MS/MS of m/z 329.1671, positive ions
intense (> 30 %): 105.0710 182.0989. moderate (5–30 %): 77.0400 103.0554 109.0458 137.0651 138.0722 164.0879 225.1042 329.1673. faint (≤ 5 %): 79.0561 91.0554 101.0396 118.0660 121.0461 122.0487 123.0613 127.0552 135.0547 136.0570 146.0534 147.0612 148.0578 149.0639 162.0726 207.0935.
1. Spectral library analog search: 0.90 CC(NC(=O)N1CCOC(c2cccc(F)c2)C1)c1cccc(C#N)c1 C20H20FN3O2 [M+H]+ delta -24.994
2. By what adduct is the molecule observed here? [M+H]+
3. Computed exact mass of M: 328.1587
4. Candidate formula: C19H21FN2O2
5. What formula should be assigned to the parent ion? C19H22FN2O2+
6. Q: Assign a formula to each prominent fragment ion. 225.1042 C11H14FN2O2+, 182.0989 C10H13FNO+, 164.0879 C10H11FN+, 138.0722 C8H9FN+, 137.0651 C8H8FN+, 136.0570 C8H7FN+, 135.0547 C7H7N2O+, 109.0458 C7H6F+
7. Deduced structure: CC(NC(=O)N1CCOC(c2ccc(F)cc2)C1)c1ccccc1
8. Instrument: Bruker timsTOF Pro 2
9. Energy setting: 20/40/60 eV combined
10. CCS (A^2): 181.2
